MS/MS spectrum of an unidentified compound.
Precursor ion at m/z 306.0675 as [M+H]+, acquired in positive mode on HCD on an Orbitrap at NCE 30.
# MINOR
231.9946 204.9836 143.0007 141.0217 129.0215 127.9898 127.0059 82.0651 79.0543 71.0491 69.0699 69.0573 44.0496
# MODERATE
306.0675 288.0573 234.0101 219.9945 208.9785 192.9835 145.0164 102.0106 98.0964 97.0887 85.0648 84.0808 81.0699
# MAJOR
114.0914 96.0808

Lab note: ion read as [M+H]+, so M = 306.0675 - 1.0073 = 305.0602 Da.
The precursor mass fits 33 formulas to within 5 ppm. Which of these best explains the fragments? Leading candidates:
C11H16ClN3O3S +0.4 ppm, 100%
C10H13F5NO2P -0.6 ppm, 95%
C10H16N3O4PS +1.0 ppm, 100%
C18H12NO2P -1.1 ppm, 95%
C11H13ClF5NO -1.2 ppm, 92%
Fragments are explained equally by C11H16ClN3O3S and C10H16N3O4PS; identified formula C11H16ClN3O3S (+0.4 ppm, RDBE 5).
Annotated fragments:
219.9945 C6H7ClN3O2S+, loss of C5H10O
192.9835 C5H6ClN2O2S+, loss of C6H11NO
114.0914 C6H12NO+, loss of C5H5ClN2O2S
98.0964 C6H12N+, loss of C5H5ClN2O3S
96.0808 C6H10N+, loss of C5H7ClN2O3S
84.0808 C5H10N+, loss of C6H7ClN2O3S
81.0699 C6H9+, loss of C5H8ClN3O3S
The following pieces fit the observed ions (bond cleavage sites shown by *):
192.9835 *S(=O)(=O)c1cc(Cl)cnc1N
114.0914 *N1CCCC(O)CC1
98.0964 *C1CCCN(*)CC1
96.0808 *C1CCCN(*)CC1
Everything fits Nc1ncc(Cl)cc1S(=O)(=O)N1CCCC(O)CC1, a C11H16ClN3O3S molecule.
